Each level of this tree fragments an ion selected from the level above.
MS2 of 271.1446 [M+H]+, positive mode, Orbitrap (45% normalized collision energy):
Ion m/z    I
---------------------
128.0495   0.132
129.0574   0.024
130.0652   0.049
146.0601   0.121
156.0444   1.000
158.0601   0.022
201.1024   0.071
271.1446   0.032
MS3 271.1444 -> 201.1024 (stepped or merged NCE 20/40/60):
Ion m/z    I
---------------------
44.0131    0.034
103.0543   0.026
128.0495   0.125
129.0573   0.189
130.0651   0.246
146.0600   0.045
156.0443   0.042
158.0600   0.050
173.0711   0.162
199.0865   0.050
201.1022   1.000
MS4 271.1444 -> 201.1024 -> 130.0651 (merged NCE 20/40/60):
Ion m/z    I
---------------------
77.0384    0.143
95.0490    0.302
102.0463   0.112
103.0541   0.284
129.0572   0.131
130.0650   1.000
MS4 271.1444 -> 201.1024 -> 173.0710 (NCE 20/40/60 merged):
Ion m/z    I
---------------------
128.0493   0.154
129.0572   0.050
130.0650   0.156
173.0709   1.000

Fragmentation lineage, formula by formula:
C16H19N2O2+ -(C4H6O)-> C12H13N2O+ -(C3H5NO)-> C9H8N+
C16H19N2O2+ -(C4H6O)-> C12H13N2O+ -(C2H4)-> C10H9N2O+
- Neutral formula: C16H18N2O2
- Proposed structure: O1CCC(N(CC)C(=O)c2ccc3cccnc3c2)C1
